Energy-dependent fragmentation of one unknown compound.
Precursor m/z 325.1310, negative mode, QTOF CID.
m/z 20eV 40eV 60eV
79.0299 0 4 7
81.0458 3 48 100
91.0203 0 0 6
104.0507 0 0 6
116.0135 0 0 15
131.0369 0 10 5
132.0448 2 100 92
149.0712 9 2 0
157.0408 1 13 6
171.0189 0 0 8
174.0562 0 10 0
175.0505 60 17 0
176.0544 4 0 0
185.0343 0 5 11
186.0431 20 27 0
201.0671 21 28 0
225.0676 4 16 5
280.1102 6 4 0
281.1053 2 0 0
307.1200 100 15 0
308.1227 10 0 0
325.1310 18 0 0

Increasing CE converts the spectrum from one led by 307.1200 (C17H15N4O2-) to one led by 81.0458 (C4H5N2-).
How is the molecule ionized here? [M-H]-. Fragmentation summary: 307.1200 C17H15N4O2-; 225.0676 C13H9N2O2-; 201.0671 C11H9N2O2-; 186.0431 C10H6N2O2-; 175.0505 C9H7N2O2-; 157.0408 C9H5N2O-; 132.0448 C8H6NO-; 116.0135 C7H2NO-. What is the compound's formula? C17H18N4O3. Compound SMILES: Cc1cnn(C2C(O)CC2NC(=O)c2ccc3nc(C)oc3c2)c1.
